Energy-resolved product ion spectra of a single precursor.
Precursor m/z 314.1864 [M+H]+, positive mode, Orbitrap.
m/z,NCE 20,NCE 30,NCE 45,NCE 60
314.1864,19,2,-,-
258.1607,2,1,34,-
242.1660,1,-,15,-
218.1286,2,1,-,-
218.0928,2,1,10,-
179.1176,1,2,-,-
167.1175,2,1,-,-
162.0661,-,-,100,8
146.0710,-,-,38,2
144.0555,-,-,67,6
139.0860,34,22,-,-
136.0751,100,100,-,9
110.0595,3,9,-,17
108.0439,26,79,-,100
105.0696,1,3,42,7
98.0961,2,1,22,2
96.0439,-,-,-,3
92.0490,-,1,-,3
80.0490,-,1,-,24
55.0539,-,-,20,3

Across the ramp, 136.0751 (C8H10NO+) is the base peak at the low end and 108.0439 (C6H6NO+) at the high end.
1. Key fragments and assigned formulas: 258.1607 C15H20N3O+, 242.1660 C15H20N3+, 218.0928 C11H12N3O2+, 162.0661 C8H8N3O+, 146.0710 C8H8N3+, 144.0555 C8H6N3+, 139.0860 C7H11N2O+, 136.0751 C8H10NO+
2. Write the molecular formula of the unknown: C18H23N3O2
3. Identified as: 3-[(2-ETHOXYPYRIDIN-3-YL)METHYL]-3-METHYL-1-(2-PHENYLETHYL)UREA
4. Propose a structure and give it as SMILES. CCOc1ncccc1CN(C)C(=O)NCCc1ccccc1
